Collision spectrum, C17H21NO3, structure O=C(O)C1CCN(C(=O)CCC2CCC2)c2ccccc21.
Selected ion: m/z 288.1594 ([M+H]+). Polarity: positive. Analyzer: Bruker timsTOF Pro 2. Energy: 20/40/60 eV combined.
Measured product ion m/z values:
93.071 (5) (C7H9+)
111.081 (11) (C7H11O+)
117.058 (11) (C8H7N+)
132.082 (100) (C9H10N+)
178.087 (68) (C10H12NO2+)
288.161 (10) (C17H22NO3+)
